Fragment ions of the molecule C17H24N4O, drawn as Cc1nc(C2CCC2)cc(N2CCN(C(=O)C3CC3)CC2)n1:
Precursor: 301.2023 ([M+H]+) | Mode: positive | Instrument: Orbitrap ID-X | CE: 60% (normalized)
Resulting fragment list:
56.049; 72 | 67.054; 41 | 69.033; 221 | 70.065; 229 | 71.060; 32 | 94.065; 24 | 95.049; 48 | 96.081; 61 | 121.076; 26 | 135.092; 63 | 136.087; 58 | 137.107; 36 | 138.091; 972 | 162.103; 478 | 188.118; 25 | 205.145; 999 | 233.176; 27 | 273.171; 952 | 301.202; 34
